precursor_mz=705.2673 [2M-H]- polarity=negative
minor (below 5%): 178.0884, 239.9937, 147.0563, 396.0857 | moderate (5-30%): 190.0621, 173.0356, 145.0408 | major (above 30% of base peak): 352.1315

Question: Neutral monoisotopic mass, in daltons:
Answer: 353.1376
Question: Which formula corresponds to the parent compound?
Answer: C19H19N3O4
Question: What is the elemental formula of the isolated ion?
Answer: C38H37N6O8-
Question: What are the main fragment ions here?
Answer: 352.1315 C19H18N3O4-; 190.0621 C9H8N3O2-; 173.0356 C9H5N2O2-; 145.0408 C8H5N2O-
Question: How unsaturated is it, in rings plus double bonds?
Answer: 12
Question: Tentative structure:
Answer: Cc1ccc(C(CC(=O)O)NC(=O)Cn2c(=O)[nH]c3ccccc32)cc1
Question: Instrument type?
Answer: Bruker timsTOF Pro 2
Question: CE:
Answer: 20/40/60 eV combined
Question: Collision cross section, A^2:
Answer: 244.3
